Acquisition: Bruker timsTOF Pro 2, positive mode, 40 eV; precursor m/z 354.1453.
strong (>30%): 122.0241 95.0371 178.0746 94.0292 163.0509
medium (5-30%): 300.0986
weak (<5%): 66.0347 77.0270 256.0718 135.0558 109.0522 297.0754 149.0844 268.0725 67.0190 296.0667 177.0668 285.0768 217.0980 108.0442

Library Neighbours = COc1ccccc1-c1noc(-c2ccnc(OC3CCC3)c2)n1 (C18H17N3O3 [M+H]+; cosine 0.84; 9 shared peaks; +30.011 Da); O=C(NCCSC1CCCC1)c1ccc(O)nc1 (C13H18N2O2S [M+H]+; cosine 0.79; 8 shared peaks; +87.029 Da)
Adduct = [M+H]+
Neutral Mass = 353.1376
Candidate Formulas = C12H24F4NO4P (+0.3 ppm), C19H19N3O4 (+1.3 ppm), C11H20F5N3O4 (+1.8 ppm), C8H20F4N7O2P (+7.9 ppm), C10H22F3N3O7 (-8.4 ppm); 67 CHNOPSFCl formulas within 10 ppm
Formula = C19H19N3O4
Precursor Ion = C19H20N3O4+
Fragments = 300.0986 C15H14N3O4+; 178.0746 C9H10N2O2+; 163.0509 C8H7N2O2+; 95.0371 C5H5NO+; 94.0292 C5H4NO+; 77.0270 C5H3N+; 66.0347 C4H4N+
Smiles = O(C)c1ccc(-c2noc(-c3ccnc(OC4CCC4)c3)n2)cc1OC
